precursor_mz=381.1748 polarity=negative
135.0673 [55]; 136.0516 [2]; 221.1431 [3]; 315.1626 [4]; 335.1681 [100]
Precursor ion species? [M+HCOO]-. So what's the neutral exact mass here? 336.1762. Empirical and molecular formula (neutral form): C17H22F2N4O. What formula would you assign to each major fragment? 335.1681 C17H21F2N4O-, 315.1626 C17H20FN4O-, 135.0673 C6H7N4-. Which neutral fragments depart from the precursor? CH2O2 (formic acid from the adduct) to 335.1681. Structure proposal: Cn1cc(CNC(=O)NC(c2ccc(F)cc2F)C(C)(C)C)cn1. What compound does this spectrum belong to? 1-[1-(2,4-difluorophenyl)-2,2-dimethylpropyl]-3-[(1-methyl-1H-pyrazol-4-yl)methyl]urea. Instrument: Bruker timsTOF Pro 2. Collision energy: 20 eV. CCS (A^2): 190.5.
